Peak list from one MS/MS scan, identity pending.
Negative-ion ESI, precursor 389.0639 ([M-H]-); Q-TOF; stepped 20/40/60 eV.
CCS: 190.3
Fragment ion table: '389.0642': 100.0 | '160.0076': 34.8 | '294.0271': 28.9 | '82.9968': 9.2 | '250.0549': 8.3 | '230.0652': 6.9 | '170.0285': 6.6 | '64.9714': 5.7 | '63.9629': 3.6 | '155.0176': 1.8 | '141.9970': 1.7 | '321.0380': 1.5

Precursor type [M-H]-; M(neutral) = 389.0639 + 1.0073 = 390.0712 Da.
Of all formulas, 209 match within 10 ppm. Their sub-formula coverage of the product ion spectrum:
C16H12F2N6O2S +0.3 ppm, 100%
C12H17F3N2O7S +0.8 ppm, 100%
C18H18N2O4S2 +1.0 ppm, 100%
C12H24Cl2N4O2S2 -1.5 ppm, 100%
Result: C18H18N2O4S2 (+1.0 ppm, RDBE 11). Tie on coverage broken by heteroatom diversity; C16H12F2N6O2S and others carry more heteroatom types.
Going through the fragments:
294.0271 C13H12NO3S2-, loss of C5H5NO
250.0549 C12H12NO3S-, loss of C6H5NOS
230.0652 C13H12NOS-, loss of C5H5NO3S
170.0285 C7H8NO2S-, loss of C11H9NO2S
160.0076 C5H6NO3S-, loss of C13H11NOS
82.9968 C4H3S-, loss of C14H14N2O4S
64.9714 HO2S-, loss of C18H16N2O2S
Fragments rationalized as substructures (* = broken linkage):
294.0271 *S(=O)(=O)c1ccc(C)c(C(=O)NCc2cccs2)c1
250.0549 *c1cc(S(=O)(=O)NCc2ccco2)ccc1C
230.0652 *c1ccc(C)c(C(=O)NCc2cccs2)c1
170.0285 *NS(=O)(=O)c1ccc(C)c(*)c1
The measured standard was 5-{[(furan-2-yl)methyl]sulfamoyl}-2-methyl-N-[(thiophen-2-yl)methyl]benzamide (C18H18N2O4S2), SMILES Cc1ccc(S(=O)(=O)NCc2ccco2)cc1C(=O)NCc1cccs1.
